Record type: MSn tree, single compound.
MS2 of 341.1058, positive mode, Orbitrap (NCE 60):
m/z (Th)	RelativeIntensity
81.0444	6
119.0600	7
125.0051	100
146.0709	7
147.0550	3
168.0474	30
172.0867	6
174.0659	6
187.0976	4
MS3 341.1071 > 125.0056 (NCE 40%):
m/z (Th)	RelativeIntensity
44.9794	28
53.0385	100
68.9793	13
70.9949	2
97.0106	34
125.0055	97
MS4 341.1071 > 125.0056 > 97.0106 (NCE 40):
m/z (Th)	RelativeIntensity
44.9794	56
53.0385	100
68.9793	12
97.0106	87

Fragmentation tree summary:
C17H17N4O2S+ -(C11H12N4O)-> C6H5OS+ -(CO)-> C5H5S+
Question: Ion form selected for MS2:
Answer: [M+H]+
Question: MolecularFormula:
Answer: C17H16N4O2S
Question: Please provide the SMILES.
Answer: Cc1csc(C(=O)NCCn2ccn3nc(-c4ccco4)cc23)c1
